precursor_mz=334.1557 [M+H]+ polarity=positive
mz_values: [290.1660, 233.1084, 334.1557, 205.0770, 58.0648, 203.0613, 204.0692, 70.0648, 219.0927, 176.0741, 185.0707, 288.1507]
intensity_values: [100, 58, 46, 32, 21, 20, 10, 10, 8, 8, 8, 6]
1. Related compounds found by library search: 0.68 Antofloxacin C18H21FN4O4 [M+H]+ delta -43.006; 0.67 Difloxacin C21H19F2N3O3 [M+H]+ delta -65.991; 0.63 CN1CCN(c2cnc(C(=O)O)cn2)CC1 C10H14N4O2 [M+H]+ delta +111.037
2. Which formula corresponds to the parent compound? C17H20FN3O3
3. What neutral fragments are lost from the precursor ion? CO2 (carbon dioxide) to 290.1660
4. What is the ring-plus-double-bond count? 9
5. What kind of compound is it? Quinolines and derivatives / Quinoline carboxylic acids
6. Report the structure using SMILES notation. CCn1cc(C(=O)O)c(=O)c2cc(F)c(N3CCN(C)CC3)cc21
7. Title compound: Pefloxacin
8. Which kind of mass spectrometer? Orbitrap ID-X
9. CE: stepped or merged NCE 20/30/60
